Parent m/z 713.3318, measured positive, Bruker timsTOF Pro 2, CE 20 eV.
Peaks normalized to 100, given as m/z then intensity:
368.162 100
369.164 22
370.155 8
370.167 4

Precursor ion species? [2M+Na]+
From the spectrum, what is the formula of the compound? C15H27N3O4S
